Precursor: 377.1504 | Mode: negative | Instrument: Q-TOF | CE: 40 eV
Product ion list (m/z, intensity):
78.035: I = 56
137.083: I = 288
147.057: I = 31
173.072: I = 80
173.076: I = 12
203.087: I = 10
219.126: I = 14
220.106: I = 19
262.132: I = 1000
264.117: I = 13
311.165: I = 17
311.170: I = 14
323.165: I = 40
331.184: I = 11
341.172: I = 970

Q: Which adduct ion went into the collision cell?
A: [M+Cl]-
Q: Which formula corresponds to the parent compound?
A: C17H22N6O2
Q: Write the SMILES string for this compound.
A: CN(C)c1cc(NC2COCCC2NC(=O)c2ccncc2)ncn1
